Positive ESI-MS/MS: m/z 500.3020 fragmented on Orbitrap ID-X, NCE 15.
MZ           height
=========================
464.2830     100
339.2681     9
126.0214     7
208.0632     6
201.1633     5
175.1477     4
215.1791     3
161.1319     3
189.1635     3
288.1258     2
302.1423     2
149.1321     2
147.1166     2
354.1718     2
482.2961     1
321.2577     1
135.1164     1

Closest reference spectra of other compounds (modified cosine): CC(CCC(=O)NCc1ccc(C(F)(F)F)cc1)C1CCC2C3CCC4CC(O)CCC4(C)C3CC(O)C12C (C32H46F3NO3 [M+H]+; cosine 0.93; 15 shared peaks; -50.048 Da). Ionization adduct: [M+H]+. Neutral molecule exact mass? 499.2968. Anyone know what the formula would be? C26H45NO6S. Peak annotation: 464.2830 C26H42NO4S+, 339.2681 C24H35O+, 126.0214 C2H8NO3S+. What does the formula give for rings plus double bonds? 5. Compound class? Lipids and lipid-like molecules > Steroids and steroid derivatives > Bile acids, alcohols and derivatives. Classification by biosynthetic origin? Terpenoids; Steroids; Cholane steroids. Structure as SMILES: CC(CCC(=O)NCCS(=O)(=O)O)C1CCC2C3C(O)CC4CC(O)CCC4(C)C3CCC12C. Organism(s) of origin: Homo sapiens.
